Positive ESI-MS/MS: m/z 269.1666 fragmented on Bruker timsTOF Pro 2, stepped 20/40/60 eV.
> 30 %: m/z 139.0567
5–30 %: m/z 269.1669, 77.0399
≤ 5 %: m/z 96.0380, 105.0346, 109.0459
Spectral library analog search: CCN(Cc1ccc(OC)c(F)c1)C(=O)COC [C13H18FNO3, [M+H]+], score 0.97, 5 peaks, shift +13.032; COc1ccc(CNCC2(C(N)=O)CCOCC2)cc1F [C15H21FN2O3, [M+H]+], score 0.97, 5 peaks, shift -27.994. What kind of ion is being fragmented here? [M+H]+. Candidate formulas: C14H21FN2O2 (+2.3 ppm), C14H24N2OS (-6.0 ppm), C7H18F2N8O (+8.1 ppm); 12 CHNOPSFCl formulas within 10 ppm. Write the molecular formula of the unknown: C14H21FN2O2. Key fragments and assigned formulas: 139.0567 C8H8FO+; 96.0380 C6H5F+. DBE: 5. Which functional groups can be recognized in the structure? alcohol; methoxy; tertiary amine; benzene ring; piperazine; aryl fluoride. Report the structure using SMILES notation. COc1ccc(CN2CCN(CCO)CC2)cc1F.
